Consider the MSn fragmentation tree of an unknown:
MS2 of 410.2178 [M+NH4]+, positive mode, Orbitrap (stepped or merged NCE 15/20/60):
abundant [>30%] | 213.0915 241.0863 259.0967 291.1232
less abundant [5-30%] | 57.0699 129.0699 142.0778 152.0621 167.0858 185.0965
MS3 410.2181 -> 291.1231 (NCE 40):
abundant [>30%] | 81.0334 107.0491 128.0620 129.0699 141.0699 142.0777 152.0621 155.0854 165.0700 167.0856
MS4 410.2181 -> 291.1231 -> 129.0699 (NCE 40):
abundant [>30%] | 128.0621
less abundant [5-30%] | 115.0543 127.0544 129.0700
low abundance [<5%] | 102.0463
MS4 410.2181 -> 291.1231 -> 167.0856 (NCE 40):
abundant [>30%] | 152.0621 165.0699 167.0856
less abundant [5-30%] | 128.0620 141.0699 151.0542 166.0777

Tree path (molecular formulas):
C21H32NO7+ -(C5H13NO2)-> C16H19O5+
1. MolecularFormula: C21H28O7
2. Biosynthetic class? Terpenoids; Sesquiterpenoids; Germacrane sesquiterpenoids
3. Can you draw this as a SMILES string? C=C1C(=O)OC2C=C(CO)CCC=C(C=O)C(OC)C(OC(=O)C(C)CC)C12
4. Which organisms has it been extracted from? Lecocarpus lecocarpoides, Acanthospermum hispidum
